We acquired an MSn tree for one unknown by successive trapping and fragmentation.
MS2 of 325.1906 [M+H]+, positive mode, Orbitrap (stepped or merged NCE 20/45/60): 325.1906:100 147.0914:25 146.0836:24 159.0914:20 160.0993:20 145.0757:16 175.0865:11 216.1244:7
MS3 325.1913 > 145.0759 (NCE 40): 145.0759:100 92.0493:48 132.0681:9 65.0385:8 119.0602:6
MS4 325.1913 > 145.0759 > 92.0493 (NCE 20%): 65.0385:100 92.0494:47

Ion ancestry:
C20H25N2O2+ -(C11H16O2)-> C9H9N2+ -(C3H3N)-> C6H6N+
- Neutral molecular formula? C20H24N2O2
- Connectivity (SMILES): CCc1nc2ccccc2n1CC(O)COc1ccc(C)c(C)c1
